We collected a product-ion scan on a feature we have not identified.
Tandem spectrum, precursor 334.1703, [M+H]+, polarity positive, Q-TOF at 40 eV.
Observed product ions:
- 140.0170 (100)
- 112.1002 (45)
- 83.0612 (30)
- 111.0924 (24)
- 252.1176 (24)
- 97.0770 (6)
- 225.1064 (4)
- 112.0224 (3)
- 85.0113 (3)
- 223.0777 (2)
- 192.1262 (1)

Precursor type [M+H]+; M(neutral) = 334.1703 - 1.0073 = 333.1630 Da.
A 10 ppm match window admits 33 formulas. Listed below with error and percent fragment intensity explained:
C13H24FN5O2S -1.4 ppm, 100%
C16H23N5OS +2.1 ppm, 100%
C14H28N3O2PS -2.9 ppm, 100%
C13H21F2N5O3 +5.3 ppm, 99%
In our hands C16H23N5OS and C13H24FN5O2S covered the product ions equally; we went with C16H23N5OS (+2.1 ppm, RDBE 8).
Taking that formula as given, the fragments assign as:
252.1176 C12H18N3OS+, loss of C4H6N2
225.1064 C11H17N2OS+, loss of C5H7N3
140.0170 C6H6NOS+, loss of C10H18N4
112.1002 C6H12N2+, loss of C10H12N3OS
111.0924 C6H11N2+, loss of C10H13N3OS
97.0770 C5H9N2+, loss of C11H15N3OS
83.0612 C4H7N2+, loss of C12H17N3OS
Matched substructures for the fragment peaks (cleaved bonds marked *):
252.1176 *C1CN(C(=O)c2scnc2CC)CCN1CC
140.0170 *C(=O)c1scnc1CC
112.1002 *C1CN(*)CCN1CC
111.0924 *C1CN(*)CCN1CC
All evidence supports C16H23N5OS with the connectivity CCc1ncsc1C(=O)N1CCN(CC)C(c2nccn2C)C1.
